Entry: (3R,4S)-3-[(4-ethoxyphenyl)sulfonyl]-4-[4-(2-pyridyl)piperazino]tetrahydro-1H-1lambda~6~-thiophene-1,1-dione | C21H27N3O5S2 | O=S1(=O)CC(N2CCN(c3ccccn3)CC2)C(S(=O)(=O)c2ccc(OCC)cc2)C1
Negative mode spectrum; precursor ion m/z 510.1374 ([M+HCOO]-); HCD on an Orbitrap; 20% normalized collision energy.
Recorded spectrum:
strong (>30%): 44.9976 185.0262 211.0417
medium (5-30%): 112.9846 301.0191 400.1688 [C21H26N3O3S-] 464.1294
